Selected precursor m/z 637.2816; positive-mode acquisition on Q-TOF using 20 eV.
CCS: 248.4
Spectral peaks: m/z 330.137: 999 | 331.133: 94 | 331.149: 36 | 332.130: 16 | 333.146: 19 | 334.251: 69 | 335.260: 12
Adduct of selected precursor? [2M+Na]+
Q: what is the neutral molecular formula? C14H21N5OS
